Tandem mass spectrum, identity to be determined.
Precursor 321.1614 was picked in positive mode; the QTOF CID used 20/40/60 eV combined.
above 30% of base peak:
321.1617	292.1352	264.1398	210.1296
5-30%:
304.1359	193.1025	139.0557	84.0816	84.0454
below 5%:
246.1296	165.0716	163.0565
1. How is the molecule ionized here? [M+H]+
2. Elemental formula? C17H21FN2O3
3. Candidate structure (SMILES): COc1cccc(C2CCN(C(=O)C3CNC(=O)C3)CC2)c1F
